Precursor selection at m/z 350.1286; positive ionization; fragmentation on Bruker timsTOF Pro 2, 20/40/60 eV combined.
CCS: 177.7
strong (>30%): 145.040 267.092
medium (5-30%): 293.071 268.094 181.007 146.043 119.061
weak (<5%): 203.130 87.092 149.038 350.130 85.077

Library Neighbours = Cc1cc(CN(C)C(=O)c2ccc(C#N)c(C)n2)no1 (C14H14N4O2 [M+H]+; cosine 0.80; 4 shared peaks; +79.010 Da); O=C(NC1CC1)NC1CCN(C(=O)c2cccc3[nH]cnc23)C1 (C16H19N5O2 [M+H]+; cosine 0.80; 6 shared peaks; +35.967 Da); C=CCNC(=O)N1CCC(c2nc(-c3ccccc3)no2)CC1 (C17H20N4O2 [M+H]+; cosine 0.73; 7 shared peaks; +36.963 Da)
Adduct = [M+H]+
Candidate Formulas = C15H19N5O3S (+1.3 ppm), C13H21F5NO2P (-4.8 ppm), C8H19F3N7O3P (-7.4 ppm); 79 CHNOPSFCl formulas within 10 ppm
Formula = C15H19N5O3S
Precursor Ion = C15H20N5O3S+
Smiles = c1cnc2[nH]cc(S(=O)(=O)N3CCN(C(=O)NC4CC4)CC3)c2c1
